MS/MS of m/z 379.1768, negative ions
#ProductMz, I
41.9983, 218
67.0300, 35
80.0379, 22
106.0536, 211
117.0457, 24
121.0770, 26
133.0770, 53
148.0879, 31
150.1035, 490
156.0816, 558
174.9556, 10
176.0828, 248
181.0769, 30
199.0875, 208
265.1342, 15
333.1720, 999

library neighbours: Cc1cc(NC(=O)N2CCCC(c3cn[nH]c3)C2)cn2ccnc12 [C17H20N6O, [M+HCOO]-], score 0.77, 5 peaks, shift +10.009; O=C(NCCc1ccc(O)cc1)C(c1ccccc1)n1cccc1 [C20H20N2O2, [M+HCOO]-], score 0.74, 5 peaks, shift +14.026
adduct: [M+HCOO]-
neutral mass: 334.1794
candidate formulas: C10H20F2N10O (-1.1 ppm), C16H27FO6 (-1.7 ppm), C19H26O5 (+1.7 ppm), C20H22N4O (-2.3 ppm), C13H27N4O4P (+4.8 ppm); 16 CHNOPSFCl formulas within 5 ppm
formula: C20H22N4O
diagnostic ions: 41.9983 = cyanate
smiles: O=C(c1ccc(Cc2ccccc2)[nH]1)N1CCCCC1c1ncc[nH]1
instrument: Orbitrap ID-X, MSn scans merged into one pseudo-MS2
collision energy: merged NCE 15/20/40/60
